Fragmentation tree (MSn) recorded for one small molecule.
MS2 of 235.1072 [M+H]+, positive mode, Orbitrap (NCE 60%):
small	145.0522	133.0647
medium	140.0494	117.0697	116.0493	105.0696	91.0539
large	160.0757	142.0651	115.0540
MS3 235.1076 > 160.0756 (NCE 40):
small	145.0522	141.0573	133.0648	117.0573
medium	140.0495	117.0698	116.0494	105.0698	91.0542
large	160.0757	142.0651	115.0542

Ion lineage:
C12H15N2O3+ -(C2H5NO2)-> C10H10NO+
What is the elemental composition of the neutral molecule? C12H14N2O3
Compound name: 2-[(1,2,3,4-tetrahydroisoquinoline-2-carbonyl)amino]acetic acid
Structure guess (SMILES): O=C(O)CNC(=O)N1CCc2ccccc2C1
